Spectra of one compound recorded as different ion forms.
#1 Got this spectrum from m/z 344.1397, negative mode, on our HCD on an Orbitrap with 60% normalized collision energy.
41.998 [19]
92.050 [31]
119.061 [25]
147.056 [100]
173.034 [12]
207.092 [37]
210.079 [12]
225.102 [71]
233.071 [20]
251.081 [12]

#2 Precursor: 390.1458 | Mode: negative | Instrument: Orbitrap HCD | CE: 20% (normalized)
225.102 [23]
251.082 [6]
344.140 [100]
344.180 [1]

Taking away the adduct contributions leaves 345.1470 from 344.1397 as [M-H]-, 345.1476 from 390.1458 as [M+HCOO]-.
Question: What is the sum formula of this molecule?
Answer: C21H19N3O2
Question: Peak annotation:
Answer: from the [M-H]- precursor, 225.102 C14H13N2O-, 207.092 C14H11N2-, 147.056 C8H7N2O-, 119.061 C7H7N2-, 92.050 C6H6N-
Question: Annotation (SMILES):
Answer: Cc1cc(NC(=O)Nc2ccccc2)ccc1NC(=O)c1ccccc1
